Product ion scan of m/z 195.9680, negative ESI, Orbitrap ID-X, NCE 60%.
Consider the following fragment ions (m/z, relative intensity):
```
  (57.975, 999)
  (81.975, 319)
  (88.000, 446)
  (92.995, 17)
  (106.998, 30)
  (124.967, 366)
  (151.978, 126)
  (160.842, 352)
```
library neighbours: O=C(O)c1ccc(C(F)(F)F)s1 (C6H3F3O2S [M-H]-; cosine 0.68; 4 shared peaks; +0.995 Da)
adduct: [M-H]-
formula: C5H2F3NO2S
fragments: 151.978 C4HF3NS-; 81.975 C3NS-
